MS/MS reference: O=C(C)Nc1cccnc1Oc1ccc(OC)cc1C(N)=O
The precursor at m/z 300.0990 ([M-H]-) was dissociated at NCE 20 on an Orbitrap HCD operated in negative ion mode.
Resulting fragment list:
134.0359:0.140; 150.0671:0.090; 176.0465:0.075; 225.0531:0.025; 240.0779:0.327; 243.0646:0.026; 258.0884:0.918; 285.0758:0.257; 300.0991:1.000
